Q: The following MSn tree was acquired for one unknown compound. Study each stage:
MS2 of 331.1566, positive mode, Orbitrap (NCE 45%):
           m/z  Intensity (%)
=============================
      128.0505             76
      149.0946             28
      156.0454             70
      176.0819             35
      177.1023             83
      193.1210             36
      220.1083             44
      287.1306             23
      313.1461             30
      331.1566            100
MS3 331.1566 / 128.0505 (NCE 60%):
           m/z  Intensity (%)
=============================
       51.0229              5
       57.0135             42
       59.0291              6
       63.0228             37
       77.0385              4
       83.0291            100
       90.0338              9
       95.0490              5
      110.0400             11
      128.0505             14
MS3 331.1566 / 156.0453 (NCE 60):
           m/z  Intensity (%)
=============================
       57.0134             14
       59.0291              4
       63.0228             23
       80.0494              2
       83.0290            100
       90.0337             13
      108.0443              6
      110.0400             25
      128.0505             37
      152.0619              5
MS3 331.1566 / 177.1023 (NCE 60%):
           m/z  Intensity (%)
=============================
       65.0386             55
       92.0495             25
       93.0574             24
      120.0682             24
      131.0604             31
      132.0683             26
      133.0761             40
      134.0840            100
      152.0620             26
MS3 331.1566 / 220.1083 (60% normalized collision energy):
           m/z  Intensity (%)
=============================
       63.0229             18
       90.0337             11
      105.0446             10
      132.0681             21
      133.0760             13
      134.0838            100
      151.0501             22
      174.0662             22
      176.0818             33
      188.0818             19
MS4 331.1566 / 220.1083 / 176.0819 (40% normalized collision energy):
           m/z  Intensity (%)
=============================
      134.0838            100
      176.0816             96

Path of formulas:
C17H20FN4O2+, minus C7H7FN2O gives C10H13N2O+
C17H20FN4O2+, minus C6H6FN gives C11H14N3O2+, minus C2H4O gives C9H10N3O+
Q: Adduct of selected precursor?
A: [M+H]+
Q: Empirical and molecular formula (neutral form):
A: C17H19FN4O2
Q: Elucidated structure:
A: Cc1cc(F)cnc1C(=O)NCc1ccnc(N2CCOCC2)c1
